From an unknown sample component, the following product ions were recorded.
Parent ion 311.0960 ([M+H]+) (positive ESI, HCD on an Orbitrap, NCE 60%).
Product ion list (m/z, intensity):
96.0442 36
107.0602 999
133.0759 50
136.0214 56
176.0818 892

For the [M+H]+ case the neutral comes to 311.0960 - 1.0073 = 310.0887 Da.
We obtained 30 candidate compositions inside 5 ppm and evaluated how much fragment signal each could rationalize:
C16H14N4OS -0.4 ppm, 100%
C8H16ClFN8S -1.3 ppm, 98%
C13H15FN4O2S -4.0 ppm, 100%
Parsimony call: C16H14N4OS (-0.4 ppm, RDBE 12) beats C13H15FN4O2S, which covers the fragments equally but needs more heteroatom kinds.
Main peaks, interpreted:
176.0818 C9H10N3O+, loss of C7H5NS
136.0214 C7H6NS+, loss of C9H9N3O
133.0759 C8H9N2+, loss of C8H6N2OS
107.0602 C6H7N2+, loss of C10H8N2OS
Spectrum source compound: O=C(NC1CN(c2ccccn2)C1)c1nc2ccccc2s1, C16H14N4OS.
